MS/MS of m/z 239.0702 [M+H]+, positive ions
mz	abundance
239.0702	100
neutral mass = 238.0630
candidate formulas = C15H10O3 (-0.3 ppm), C7H11F5O3 (+0.4 ppm), C13H12F2S (+0.6 ppm), C7H12ClFN4O2 (-1.5 ppm), C8H10N6OS (-3.2 ppm); 12 CHNOPSFCl formulas within 5 ppm
formula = C15H10O3
instrument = Orbitrap ID-X
collision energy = NCE 20
